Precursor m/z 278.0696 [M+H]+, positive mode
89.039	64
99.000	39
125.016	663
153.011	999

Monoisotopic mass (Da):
277.0618
Possible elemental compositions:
C8H15ClF3N3S (-1.5 ppm), C13H12ClN3O2 (+1.9 ppm), C7H13F2NO8 (+5.1 ppm), C7H12F4N3O2P (+7.2 ppm), C9H16N3O3PS (-9.7 ppm); 38 CHNOPSFCl formulas within 10 ppm
Molecular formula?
C13H12ClN3O2
Fragment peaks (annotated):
153.011 C8H6ClO+, 125.016 C7H6Cl+, 89.039 C7H5+
Which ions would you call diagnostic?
125.016 = chlorobenzyl
Elucidated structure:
Cc1cc(NC(=O)c2cccc(C)c2Cl)nc(=O)[nH]1
Instrument:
Bruker timsTOF Pro 2
CE:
40 eV
Collision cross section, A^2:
161.8
